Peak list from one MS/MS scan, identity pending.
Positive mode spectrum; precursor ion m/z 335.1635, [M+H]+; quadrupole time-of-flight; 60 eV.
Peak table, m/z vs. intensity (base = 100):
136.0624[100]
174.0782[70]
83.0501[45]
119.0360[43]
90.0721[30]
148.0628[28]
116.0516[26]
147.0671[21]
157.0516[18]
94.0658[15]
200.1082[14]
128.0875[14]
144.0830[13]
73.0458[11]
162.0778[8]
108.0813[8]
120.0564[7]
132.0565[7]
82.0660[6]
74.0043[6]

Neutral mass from [M+H]+: 335.1635 - 1.0073 = 334.1562 Da.
Within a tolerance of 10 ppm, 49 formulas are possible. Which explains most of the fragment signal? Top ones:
C17H23ClN4O +0.6 ppm, 89%
C15H19FN6O2 +2.6 ppm, 100%
C18H18N6O +6.0 ppm, 89%
C14H23FN2O6 +6.6 ppm, 96%
Best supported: C15H19FN6O2, mass error +2.6 ppm, RDBE 9.
Fragments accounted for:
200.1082 C10H15FNO2+, loss of C5H5N5
162.0778 C7H8N5+, loss of C8H12FNO2
144.0830 C7H11FNO+, loss of C8H9N5O
128.0875 C7H11FN+, loss of C8H9N5O2
116.0516 C5H7FNO+, loss of C10H13N5O
108.0813 C7H10N+, loss of C8H10FN5O2
90.0721 C4H9FN+, loss of C11H11N5O2
83.0501 C5H7O+, loss of C10H13FN6O
73.0458 C4H6F+, loss of C11H14N6O2
Fragment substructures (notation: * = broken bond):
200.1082 *CC1CCC(C(=O)N2CC(C)(F)C2)O1
162.0778 *C(*)Cn1cnc2c(N)ncnc21
144.0830 *CC(*)C(=O)N1CC(C)(F)C1
116.0516 *C(=O)N1CC(C)(F)C1
Formula C15H19FN6O2 - structure CC1(F)CN(C(=O)C2CCC(Cn3cnc4c(N)ncnc43)O2)C1.
